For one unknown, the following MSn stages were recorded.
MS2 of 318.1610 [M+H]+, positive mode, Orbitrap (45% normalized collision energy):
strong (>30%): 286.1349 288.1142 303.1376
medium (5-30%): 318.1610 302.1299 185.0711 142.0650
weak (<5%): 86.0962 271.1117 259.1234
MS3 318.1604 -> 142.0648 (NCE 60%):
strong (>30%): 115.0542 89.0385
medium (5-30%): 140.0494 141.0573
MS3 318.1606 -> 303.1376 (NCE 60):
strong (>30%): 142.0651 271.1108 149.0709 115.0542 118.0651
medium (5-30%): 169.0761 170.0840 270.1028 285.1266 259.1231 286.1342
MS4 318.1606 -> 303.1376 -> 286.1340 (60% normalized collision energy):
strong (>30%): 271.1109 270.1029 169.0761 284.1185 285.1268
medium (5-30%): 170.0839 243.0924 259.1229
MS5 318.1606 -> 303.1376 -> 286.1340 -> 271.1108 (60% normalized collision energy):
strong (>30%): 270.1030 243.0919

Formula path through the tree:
C20H20N3O+ -(CH3)-> C19H17N3O+ -(HO)-> C19H16N3+ -(CH3)-> C18H13N3+
{"formula": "C20H19N3O", "name": "Obatoclax", "smiles": "COc1cc(=C2C=c3ccccc3=N2)[nH]c1=Cc1[nH]c(C)cc1C"}
